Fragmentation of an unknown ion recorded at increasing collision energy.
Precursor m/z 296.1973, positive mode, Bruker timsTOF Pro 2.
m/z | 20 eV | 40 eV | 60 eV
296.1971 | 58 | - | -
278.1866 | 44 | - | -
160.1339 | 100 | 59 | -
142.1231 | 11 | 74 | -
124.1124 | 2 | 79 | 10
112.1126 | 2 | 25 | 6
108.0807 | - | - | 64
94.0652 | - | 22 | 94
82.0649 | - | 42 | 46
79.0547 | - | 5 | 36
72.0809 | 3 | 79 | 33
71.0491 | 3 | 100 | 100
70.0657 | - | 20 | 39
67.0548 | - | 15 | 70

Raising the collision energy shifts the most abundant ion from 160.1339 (C8H18NO2+) to 71.0491 (C4H7O+).
Question: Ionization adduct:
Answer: [M+H]+
Question: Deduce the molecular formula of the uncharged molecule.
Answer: C15H25N3O3
Question: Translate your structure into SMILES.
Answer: CC1(C)CN(C(=O)NCC2(CC#N)CC2)CC(CCO)O1
